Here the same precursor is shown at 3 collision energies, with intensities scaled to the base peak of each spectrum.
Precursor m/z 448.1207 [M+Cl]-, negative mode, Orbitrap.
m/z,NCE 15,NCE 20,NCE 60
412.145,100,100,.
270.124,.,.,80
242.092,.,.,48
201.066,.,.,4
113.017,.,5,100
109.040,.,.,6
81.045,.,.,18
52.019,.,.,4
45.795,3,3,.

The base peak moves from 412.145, C20H22N5O3S-, at the lowest energy to 113.017, C4H5N2S-, at the highest.
Q: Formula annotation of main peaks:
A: 412.145 C20H22N5O3S-; 270.124 C15H16N3O2-; 242.092 C13H12N3O2-; 113.017 C4H5N2S-; 81.045 C4H5N2-
Q: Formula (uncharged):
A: C20H23N5O3S
Q: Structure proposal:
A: Cc1csc(NC(=O)CN2CCC3(CC2)NC(=O)N(Cc2ccccc2)C3=O)n1
